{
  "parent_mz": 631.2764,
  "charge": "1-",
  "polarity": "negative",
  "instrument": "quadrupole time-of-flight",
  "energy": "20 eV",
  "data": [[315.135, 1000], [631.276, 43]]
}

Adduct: [2M-H]-
Empirical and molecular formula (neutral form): C17H20N2O4
